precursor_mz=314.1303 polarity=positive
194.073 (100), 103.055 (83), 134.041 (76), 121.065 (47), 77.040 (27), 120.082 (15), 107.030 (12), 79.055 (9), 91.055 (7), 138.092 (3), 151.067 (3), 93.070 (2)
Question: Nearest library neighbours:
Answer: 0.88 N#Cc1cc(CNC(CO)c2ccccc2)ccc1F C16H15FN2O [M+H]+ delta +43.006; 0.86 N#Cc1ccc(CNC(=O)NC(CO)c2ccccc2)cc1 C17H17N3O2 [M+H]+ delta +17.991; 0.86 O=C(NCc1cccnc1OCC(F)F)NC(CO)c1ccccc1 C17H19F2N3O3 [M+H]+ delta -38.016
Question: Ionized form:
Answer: [M+H]+
Question: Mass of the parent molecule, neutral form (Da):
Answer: 313.1227
Question: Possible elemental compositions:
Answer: C18H20NO2P (-0.5 ppm), C17H16FN3O2 (+1.2 ppm), C12H25ClNO4P (+6.5 ppm); 35 CHNOPSFCl formulas within 10 ppm
Question: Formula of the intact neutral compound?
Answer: C17H16FN3O2
Question: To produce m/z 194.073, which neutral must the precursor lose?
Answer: C8H8O
Question: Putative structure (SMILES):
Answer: N#Cc1ccc(F)c(CNC(=O)NC(CO)c2ccccc2)c1
Question: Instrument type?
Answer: Bruker timsTOF Pro 2
Question: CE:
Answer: 20/40/60 eV combined
Question: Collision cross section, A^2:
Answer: 171.3
